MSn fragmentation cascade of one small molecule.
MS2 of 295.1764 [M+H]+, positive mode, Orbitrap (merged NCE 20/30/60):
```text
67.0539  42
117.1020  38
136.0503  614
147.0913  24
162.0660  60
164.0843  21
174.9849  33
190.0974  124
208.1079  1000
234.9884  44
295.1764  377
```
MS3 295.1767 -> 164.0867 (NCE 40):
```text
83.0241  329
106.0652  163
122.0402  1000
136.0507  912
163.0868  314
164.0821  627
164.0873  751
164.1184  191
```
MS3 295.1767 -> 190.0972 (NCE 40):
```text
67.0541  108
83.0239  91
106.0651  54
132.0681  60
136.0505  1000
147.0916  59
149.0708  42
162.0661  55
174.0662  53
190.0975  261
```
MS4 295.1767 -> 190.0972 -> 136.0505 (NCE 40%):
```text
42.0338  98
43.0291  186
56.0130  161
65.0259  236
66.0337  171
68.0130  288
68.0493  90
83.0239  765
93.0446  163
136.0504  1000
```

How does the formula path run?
C14H23N4O3+ -(C4H11NO2)-> C10H12N3O+ -(C4H6)-> C6H6N3O+
Molecular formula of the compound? C14H22N4O3. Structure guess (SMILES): c1(NC(=O)N2CCCCO2)cc(C2CCCOC2)nn1C.
